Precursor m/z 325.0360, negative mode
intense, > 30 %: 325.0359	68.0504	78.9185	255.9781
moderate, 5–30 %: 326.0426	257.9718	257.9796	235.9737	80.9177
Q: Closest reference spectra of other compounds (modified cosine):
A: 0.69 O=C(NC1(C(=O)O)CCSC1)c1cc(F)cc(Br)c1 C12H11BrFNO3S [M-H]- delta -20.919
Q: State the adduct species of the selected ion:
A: [M-H]-
Q: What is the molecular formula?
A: C14H16BrFN2O
Q: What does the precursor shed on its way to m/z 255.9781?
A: C4H7N
Q: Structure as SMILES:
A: CC(C)(C#N)C(=O)NCCCc1ccc(Br)cc1F
Q: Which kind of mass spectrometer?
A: Bruker timsTOF Pro 2
Q: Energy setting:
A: 20/40/60 eV combined
Q: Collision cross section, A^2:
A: 169.8
